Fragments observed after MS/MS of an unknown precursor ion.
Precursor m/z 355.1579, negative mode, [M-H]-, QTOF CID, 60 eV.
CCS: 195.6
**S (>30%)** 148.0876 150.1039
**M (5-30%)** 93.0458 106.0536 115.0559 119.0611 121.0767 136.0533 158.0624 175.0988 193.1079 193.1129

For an [M-H]- ion, the uncharged species has mass 355.1579 + 1.0073 = 356.1652 Da.
Searched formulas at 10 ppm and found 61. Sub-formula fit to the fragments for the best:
C19H21FN4O2 +0.9 ppm, 100%
C12H21FN10S -1.0 ppm, 100%
C16H22F2N4O3 -2.3 ppm, 100%
C11H20N10O4 -4.8 ppm, 100%
Tie-break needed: C19H21FN4O2 = C11H20N10O4 on fragment coverage. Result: C19H21FN4O2 (+0.9 ppm, RDBE 11).
Peak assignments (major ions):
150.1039 C8H12N3-, loss of C11H8FNO2
148.0876 C8H10N3-, loss of C11H10FNO2
121.0767 C7H9N2-, loss of C12H11FN2O2
115.0559 C9H7-, loss of C10H13FN4O2
106.0536 C6H6N2-, loss of C13H14FN2O2
Substructure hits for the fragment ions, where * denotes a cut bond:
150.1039 *c1c[nH]c(C2CCN(*)CC2)n1
148.0876 *c1c[nH]c(C2CCN(*)CC2)n1
115.0559 *c1ccccc1C1CC1*
The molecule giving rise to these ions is NC(=O)c1c[nH]c(C2CCN(C(=O)C3CC3c3ccccc3F)CC2)n1 (C19H21FN4O2).
